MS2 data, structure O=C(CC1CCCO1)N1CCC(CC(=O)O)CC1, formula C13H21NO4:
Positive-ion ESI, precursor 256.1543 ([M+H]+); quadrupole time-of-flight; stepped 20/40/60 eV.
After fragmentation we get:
'71.0498','0.089' "C4H7O+"
'79.0549','0.056' "C6H7+"
'81.0706','0.094' "C6H9+"
'82.0658','0.311' "C5H8N+"
'85.0655','0.108' "C5H9O+"
'126.0918','0.147' "C7H12NO+"
'144.1023','1.000' "C7H14NO2+"
'152.0711','0.060' "C8H10NO2+"
'170.0817','0.079' "C8H12NO3+"
'256.1547','0.941' "C13H22NO4+"
Ion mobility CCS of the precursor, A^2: 160.3
